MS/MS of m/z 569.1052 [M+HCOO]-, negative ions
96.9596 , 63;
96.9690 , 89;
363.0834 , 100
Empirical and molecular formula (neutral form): C23H20ClF3N4O5
Class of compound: Imidazopyrimidines / Purines and purine derivatives
Functional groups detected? alcohol, benzene ring, imidazole, pyrimidine, trifluoromethyl, aryl chloride
Deduced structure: c1(=O)c2c(nc(Oc3cccc(OC(F)(F)F)c3)n2Cc2ccc(Cl)cc2)n(C)c(=O)n1CCCO
Which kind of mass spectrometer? Orbitrap ID-X
CE: NCE 15%
